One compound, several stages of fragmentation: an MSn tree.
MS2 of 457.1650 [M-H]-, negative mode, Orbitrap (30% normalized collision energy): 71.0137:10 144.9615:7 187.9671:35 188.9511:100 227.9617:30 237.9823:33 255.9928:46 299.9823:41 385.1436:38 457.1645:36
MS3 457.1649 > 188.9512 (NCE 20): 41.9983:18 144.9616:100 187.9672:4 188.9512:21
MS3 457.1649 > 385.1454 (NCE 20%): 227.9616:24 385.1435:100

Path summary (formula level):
C22H31Cl2N2O4- -(C3H4O2)-> C19H27Cl2N2O2-
Q: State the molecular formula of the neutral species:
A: C22H32Cl2N2O4
Q: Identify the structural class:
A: Carboxylic acids and derivatives / Amino acids, peptides, and analogues
Q: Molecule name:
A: Lorglumide
Q: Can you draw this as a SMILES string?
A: CCCCCN(CCCCC)C(=O)C(CCC(=O)O)NC(=O)c1ccc(Cl)c(Cl)c1
